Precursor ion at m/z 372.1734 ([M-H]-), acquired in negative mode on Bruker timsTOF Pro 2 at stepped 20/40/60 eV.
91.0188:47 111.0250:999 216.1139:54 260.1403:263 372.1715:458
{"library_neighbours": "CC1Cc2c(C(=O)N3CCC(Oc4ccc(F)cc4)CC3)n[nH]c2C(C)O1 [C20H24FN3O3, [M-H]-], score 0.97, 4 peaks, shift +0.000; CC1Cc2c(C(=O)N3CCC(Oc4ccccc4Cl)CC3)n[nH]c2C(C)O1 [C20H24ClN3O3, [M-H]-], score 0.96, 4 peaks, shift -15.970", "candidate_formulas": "C11H27N5O9 (-0.5 ppm), C20H24FN3O3 (+1.4 ppm), C17H25F2N3O4 (-1.7 ppm), C18H21F2N7 (-5.3 ppm); 69 CHNOPSFCl formulas within 10 ppm", "formula": "C20H24FN3O3", "fragments": "260.1403 C14H18N3O2-; 216.1139 C12H14N3O-; 111.0250 C6H4FO-", "smiles": "CC1Cc2c(C(=O)N3CCC(Oc4cccc(F)c4)CC3)n[nH]c2C(C)O1"}
